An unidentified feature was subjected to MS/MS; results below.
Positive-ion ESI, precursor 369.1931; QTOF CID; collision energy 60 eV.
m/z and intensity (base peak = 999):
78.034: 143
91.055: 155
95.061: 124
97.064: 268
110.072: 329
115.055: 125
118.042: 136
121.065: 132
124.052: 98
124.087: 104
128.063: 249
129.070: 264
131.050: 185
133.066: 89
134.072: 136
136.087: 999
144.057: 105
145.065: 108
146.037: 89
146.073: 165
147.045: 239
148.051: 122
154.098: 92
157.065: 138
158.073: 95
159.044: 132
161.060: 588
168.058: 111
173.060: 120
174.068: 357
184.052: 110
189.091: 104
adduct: [M+H]+
neutral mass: 368.1848
precursor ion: C20H25N4O3+
fragments: 174.068 C9H8N3O+; 161.060 C10H9O2+; 136.087 C7H10N3+
formula: C20H24N4O3
rdbe: 11
groups: amide; methoxy; benzene ring
smiles: n1c(C)nc2n1CC(NC(=O)C1CC13CCOc1ccc(OC)cc13)CC2
